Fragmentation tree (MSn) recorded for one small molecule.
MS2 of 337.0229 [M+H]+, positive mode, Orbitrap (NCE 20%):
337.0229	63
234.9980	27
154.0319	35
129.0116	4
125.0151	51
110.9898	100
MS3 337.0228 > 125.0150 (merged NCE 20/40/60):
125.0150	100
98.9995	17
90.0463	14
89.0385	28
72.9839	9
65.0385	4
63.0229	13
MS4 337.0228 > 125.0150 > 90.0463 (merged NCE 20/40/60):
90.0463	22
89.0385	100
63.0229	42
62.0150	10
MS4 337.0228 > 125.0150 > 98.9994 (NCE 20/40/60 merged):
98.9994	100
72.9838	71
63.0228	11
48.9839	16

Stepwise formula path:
C15H14ClN2OS2+ -(C8H8N2OS2)-> C7H6Cl+ -(Cl)-> C7H6+
C15H14ClN2OS2+ -(C8H8N2OS2)-> C7H6Cl+ -(C2H2)-> C5H4Cl+
FORMULA: C15H13ClN2OS2
SMILES: O=C(c1cccs1)N1CCN=C1SCc1ccccc1Cl
